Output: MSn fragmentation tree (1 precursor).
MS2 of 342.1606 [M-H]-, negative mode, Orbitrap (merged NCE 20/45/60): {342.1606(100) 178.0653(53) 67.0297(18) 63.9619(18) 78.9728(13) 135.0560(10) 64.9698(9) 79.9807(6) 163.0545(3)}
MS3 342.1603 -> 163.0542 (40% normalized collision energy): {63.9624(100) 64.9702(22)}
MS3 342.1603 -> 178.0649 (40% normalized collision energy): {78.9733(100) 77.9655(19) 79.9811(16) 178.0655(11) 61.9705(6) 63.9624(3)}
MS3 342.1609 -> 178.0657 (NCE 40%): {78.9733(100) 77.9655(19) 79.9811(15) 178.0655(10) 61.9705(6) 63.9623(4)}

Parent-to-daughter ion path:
C14H24N5O3S- -(C9H13N3O)-> C5H11N2O2S-
C14H24N5O3S- -(C9H12N2O)-> C5H12N3O2S-
C14H24N5O3S- -(C9H12N2O)-> C5H12N3O2S-
Question: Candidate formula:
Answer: C14H25N5O3S
Question: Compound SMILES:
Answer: CN1CCN(S(=O)(=O)NC2CC(Cn3cccn3)CC2O)CC1
